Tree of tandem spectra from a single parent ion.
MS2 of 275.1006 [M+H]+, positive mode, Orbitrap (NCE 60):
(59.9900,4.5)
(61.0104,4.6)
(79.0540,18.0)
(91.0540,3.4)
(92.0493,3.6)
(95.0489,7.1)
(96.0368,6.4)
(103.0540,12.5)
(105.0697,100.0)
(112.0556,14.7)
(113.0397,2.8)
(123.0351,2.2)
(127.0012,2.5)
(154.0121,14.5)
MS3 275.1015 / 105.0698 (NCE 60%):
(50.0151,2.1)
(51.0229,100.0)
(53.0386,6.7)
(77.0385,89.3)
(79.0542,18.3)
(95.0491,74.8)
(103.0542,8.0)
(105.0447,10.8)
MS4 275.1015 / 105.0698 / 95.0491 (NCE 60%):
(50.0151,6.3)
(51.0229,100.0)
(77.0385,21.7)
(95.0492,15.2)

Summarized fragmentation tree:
C15H16FN2S+, minus C7H7FN2S gives C8H9+
Which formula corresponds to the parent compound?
C15H15FN2S
Candidate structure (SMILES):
CC(NC(=S)Nc1ccc(F)cc1)c1ccccc1
